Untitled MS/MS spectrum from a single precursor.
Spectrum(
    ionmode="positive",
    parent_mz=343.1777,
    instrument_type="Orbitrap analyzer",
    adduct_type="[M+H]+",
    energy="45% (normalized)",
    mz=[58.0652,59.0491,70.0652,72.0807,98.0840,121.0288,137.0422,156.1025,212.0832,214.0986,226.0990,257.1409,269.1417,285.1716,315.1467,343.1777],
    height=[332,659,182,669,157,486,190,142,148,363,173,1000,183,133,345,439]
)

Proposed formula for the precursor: C18H23N4O3+
What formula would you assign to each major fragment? 315.1467 C16H19N4O3+, 257.1409 C14H17N4O+, 214.0986 C12H12N3O+, 72.0807 C4H10N+, 59.0491 C3H7O+
Which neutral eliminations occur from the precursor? C2H4 (ethylene) to 315.1467
Formula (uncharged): C18H22N4O3
Proposed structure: CCOCC(=O)N1CCN(c2cc(=O)[nH]nc2-c2ccccc2)CC1
